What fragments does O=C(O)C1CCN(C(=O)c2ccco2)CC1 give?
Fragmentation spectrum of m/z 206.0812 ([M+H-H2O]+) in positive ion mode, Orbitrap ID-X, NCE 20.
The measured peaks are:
major, 30-100% | 44.0494, 160.0756, 206.0811
moderate, 5-30% | 95.0126
minor, 0-5% | 178.0865
